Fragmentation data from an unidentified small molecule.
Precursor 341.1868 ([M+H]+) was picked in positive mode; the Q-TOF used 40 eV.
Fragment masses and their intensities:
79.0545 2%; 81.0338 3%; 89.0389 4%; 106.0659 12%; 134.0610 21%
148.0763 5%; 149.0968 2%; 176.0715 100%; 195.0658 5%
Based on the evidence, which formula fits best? C20H24N2O3. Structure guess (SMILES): CC(=O)NCc1ccc(C(=O)N2CCC(C)CC2c2ccco2)cc1.
